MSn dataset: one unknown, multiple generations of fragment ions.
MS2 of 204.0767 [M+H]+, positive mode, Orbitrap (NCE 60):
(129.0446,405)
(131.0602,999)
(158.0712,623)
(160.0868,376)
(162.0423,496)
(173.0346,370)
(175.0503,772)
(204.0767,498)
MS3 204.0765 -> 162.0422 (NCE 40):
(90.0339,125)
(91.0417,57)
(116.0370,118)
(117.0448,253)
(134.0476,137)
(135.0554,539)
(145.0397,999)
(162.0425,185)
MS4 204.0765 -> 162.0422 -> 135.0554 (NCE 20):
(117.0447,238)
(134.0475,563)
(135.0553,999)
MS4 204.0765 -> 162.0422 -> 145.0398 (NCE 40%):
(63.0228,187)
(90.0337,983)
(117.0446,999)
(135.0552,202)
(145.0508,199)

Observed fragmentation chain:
C10H10N3O2+ -(C2H4N)-> C8H6N2O2+ -(HO)-> C8H5N2O+
FORMULA	C10H9N3O2
NAME	4-(methylamino)quinazoline-7-carboxylic acid
SMILES	CNc1ncnc2cc(C(=O)O)ccc12
